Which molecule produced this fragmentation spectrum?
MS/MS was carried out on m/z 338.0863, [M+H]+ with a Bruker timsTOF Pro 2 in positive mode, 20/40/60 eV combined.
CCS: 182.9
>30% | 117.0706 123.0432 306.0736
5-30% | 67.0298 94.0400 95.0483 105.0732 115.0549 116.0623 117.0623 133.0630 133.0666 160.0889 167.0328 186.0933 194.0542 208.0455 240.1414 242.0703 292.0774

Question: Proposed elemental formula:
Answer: C16H16FNO4S
Question: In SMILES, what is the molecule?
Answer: Cc1c(F)cccc1S(=O)(=O)NCC(C(=O)O)c1ccccc1
